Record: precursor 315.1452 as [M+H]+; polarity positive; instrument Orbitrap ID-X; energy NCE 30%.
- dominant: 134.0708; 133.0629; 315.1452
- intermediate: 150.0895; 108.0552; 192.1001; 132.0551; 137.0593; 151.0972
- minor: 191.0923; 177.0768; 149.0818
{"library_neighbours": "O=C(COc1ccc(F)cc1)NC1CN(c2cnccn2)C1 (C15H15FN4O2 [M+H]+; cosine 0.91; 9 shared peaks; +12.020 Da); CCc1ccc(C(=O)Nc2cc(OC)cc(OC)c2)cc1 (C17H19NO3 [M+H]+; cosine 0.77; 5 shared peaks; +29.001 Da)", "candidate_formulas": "C16H18N4O3 (+0.1 ppm), C13H22ClF3N2O (+2.1 ppm), C10H24Cl2N6O (-3.0 ppm); 19 CHNOPSFCl formulas within 5 ppm", "formula": "C16H18N4O3", "fragments": "192.1001 C9H12N4O+; 150.0895 C7H10N4+; 134.0708 C7H8N3+; 133.0629 C7H7N3+; 108.0552 C5H6N3+", "smiles": "COc1ccccc1OCC(=O)NC1CN(c2cnccn2)C1"}
